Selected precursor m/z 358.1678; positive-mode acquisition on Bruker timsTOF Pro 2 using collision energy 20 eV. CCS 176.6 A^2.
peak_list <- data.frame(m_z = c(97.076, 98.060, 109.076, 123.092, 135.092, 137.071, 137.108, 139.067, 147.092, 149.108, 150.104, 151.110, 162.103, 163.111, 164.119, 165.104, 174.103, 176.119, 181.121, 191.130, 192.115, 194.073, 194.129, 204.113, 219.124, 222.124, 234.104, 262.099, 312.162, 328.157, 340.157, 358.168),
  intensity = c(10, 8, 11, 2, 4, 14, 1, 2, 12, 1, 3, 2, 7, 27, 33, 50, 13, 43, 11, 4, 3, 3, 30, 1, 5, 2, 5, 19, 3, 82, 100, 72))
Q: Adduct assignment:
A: [M+H]+
Q: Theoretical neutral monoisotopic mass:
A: 357.1601
Q: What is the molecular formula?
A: C18H20FN5O2
Q: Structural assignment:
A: c1cc(-c2noc(CNC3CCOC3c3cn(C)nc3C)n2)ccc1F
